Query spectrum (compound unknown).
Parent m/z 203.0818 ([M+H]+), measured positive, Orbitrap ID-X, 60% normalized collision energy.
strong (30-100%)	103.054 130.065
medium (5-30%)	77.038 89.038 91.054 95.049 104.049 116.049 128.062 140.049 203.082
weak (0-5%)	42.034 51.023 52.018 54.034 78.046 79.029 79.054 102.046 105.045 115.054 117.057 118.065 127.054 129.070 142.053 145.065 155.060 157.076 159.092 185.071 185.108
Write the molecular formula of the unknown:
C11H10N2O2
Inferred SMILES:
Cc1c(-c2ccccc2)n[nH]c1C(=O)O
